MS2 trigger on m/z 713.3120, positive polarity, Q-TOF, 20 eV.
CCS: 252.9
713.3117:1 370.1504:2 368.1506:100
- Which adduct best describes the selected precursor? [2M+Na]+
- Anyone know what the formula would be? C16H27NO5S
